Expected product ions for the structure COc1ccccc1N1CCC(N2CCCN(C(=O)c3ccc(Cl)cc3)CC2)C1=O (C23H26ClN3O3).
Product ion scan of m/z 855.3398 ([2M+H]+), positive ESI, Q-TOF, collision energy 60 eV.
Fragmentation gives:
136.076[1.00] (C8H10NO+); 196.054[0.19] (C10H11ClNO+); 233.129[0.04] (C13H17N2O2+); 265.110[0.96] (C14H18ClN2O+); 272.175[0.06] (C16H22N3O+); 273.174[0.02]; 288.171[0.02] (C16H22N3O2+)
Ion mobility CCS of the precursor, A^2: 286.2
